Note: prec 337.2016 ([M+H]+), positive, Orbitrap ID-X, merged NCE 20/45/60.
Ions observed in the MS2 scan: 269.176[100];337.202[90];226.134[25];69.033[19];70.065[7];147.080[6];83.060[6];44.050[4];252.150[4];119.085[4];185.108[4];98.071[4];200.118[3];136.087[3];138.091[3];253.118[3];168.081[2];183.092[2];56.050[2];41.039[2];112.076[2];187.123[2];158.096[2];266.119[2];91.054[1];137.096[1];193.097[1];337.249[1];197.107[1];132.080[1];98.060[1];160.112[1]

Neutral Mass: 336.1950
Formula: C20H24N4O
Smiles: Cc1ccc(-c2ccc(N3CCN(C(=O)C4CC4)CC3)nn2)c(C)c1
